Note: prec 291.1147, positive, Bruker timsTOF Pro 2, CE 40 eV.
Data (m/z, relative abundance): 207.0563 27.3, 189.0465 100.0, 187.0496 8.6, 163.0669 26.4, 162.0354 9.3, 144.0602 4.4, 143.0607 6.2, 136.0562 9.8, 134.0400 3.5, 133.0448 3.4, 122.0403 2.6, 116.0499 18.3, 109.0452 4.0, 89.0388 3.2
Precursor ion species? [M+H]+
Candidate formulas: C10H19ClN6S (-2.1 ppm), C15H15FN2O3 (+2.6 ppm), C12H20Cl2N4 (+3.2 ppm), C9H16FN6O2P (+6.2 ppm), C23H14 (-7.3 ppm); 40 CHNOPSFCl formulas within 10 ppm
Neutral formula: C15H15FN2O3
Any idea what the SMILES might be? O=C(OC1CCOCC1)c1c[nH]nc1-c1ccccc1F
Best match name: oxan-4-yl 3-(2-fluorophenyl)-1H-pyrazole-4-carboxylate
